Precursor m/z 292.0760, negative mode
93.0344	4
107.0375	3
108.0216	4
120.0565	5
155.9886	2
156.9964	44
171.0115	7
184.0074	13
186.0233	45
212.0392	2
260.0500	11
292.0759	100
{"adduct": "[M-H]-", "neutral_mass": "293.0834", "formula": "C13H15N3O3S", "rdbe": "8", "smiles": "COc1ccccc1S(=O)(=O)N1CC(c2cc[nH]n2)C1", "instrument": "Bruker timsTOF Pro 2", "collision_energy": "20 eV", "ccs": "161.1"}
